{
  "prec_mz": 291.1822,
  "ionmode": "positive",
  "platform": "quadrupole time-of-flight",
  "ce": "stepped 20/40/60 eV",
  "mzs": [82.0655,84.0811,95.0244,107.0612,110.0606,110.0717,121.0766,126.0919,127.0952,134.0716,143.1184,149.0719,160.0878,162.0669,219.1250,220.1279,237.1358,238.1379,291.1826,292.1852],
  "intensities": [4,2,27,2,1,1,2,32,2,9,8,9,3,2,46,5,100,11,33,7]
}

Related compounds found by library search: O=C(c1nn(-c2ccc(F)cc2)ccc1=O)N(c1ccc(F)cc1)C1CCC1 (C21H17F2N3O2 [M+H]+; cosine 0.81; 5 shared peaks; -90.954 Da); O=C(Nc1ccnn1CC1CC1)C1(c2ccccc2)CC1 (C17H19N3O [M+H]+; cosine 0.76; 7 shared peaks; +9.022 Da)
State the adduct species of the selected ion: [M+H]+
Provide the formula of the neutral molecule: C15H22N4O2
Looking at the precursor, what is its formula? C15H23N4O2+
Fragmentation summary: 237.1358 C11H17N4O2+, 219.1250 C11H15N4O+, 149.0719 C8H9N2O+, 143.1184 C7H15N2O+, 134.0716 C7H8N3+, 126.0919 C7H12NO+, 95.0244 C4H3N2O+, 82.0655 C5H8N+
Deduced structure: CN1CCC(CNC(=O)c2ccnn2C2CCC2)CC1=O
